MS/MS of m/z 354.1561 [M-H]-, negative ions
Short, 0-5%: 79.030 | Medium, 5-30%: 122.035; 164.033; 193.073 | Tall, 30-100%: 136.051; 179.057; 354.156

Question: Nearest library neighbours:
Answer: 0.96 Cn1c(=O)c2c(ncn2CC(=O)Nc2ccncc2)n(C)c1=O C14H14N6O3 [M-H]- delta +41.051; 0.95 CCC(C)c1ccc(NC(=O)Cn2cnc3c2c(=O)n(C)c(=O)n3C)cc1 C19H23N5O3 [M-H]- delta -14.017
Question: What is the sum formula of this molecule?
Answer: C18H21N5O3
Question: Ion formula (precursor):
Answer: C18H20N5O3-
Question: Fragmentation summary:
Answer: 193.073 C8H9N4O2-, 179.057 C7H7N4O2-, 164.033 C6H4N4O2-
Question: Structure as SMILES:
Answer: CC(C)c1ccc(NC(=O)Cn2cnc3c2c(=O)n(C)c(=O)n3C)cc1
Question: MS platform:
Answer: Orbitrap ID-X
Question: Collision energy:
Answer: merged NCE 20/30/60
